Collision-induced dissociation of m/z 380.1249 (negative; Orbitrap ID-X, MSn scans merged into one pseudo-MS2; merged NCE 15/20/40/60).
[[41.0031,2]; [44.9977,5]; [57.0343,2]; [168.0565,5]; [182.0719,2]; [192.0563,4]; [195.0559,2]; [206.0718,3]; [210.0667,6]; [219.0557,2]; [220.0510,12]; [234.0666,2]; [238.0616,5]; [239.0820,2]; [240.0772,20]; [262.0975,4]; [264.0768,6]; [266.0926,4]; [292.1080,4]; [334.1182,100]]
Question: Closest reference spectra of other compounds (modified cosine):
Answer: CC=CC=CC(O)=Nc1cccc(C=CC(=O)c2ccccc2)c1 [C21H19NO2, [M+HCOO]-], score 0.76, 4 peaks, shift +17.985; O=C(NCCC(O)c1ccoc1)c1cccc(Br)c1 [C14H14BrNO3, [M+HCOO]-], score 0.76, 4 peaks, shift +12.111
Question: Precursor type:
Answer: [M+HCOO]-
Question: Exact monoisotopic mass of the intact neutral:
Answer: 335.1270
Question: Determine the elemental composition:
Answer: C19H17N3O3
Question: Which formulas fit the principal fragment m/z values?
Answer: 334.1182 C19H16N3O3-, 292.1080 C17H14N3O2-, 262.0975 C16H12N3O-, 240.0772 C13H10N3O2-, 238.0616 C13H8N3O2-, 220.0510 C13H6N3O-, 210.0667 C12H8N3O-, 192.0563 C12H6N3-
Question: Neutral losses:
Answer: CH2O2 (formic acid from the adduct) to 334.1182
Question: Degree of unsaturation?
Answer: 13
Question: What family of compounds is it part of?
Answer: Diazanaphthalenes / Benzodiazines
Question: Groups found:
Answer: alcohol; benzene ring; furan; pyrimidine
Question: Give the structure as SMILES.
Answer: Cc1ccc(CNc2ncnc3ccc(-c4ccc(CO)o4)cc23)o1
